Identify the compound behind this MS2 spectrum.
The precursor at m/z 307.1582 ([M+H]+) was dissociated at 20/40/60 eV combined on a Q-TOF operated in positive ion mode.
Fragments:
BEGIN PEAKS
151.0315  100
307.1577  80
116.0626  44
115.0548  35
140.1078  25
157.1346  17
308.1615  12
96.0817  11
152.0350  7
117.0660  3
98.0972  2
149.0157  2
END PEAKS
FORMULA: C17H23ClN2O
SMILES: O=C(CC1CCCNCC1)NC1CCc2cc(Cl)ccc21
